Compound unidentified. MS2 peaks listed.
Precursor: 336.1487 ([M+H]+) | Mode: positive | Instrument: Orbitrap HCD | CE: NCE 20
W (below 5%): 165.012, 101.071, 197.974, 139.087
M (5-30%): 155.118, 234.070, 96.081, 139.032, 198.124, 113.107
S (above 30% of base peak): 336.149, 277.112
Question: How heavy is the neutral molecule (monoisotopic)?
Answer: 335.1416
Question: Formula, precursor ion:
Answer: C15H22N5O2S+
Question: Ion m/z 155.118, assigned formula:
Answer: C8H15N2O+
Question: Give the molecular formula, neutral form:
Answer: C15H21N5O2S
Question: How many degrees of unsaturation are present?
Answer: 8
Question: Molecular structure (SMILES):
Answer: N1(CC(=O)NC)CCC(NC(=O)c2sc3nccn3c2C)CC1
